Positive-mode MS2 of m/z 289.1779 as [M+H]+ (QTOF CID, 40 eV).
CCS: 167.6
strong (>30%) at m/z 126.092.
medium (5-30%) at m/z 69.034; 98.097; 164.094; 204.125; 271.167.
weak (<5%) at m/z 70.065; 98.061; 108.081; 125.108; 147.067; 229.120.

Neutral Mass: 288.1699
Candidate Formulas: C11H21FN6O2 (-1.3 ppm), C14H20N6O (+2.7 ppm), C8H22F2N6O3 (-5.3 ppm), C16H26F2S (-5.9 ppm); 15 CHNOPSFCl formulas within 10 ppm
Formula: C14H20N6O
Smiles: Cc1nc(NC(C)CN2CCCC2=O)c2cnn(C)c2n1
